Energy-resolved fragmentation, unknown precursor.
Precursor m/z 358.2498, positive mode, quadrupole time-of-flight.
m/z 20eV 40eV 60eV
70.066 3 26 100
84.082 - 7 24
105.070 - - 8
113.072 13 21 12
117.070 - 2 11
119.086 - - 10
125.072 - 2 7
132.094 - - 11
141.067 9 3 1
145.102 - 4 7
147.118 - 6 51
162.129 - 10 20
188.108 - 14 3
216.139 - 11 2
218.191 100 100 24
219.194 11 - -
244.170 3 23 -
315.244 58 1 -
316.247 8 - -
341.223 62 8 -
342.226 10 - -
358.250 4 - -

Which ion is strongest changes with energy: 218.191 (C15H24N+) at the low end, 70.066 (C4H8N+) at the high end.
- Note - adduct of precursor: [M+H]+
- Top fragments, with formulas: 341.223 C21H29N2O2+; 315.244 C20H31N2O+; 244.170 C16H22NO+; 218.191 C15H24N+; 216.139 C14H18NO+; 188.108 C12H14NO+; 162.129 C11H16N+; 147.118 C11H15+
- Deduce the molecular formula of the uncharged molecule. C21H31N3O2
- SMILES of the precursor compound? C1CN(C(=O)C2CCCN2C(N)=O)CCC1c1ccc(C(C)(C)C)cc1
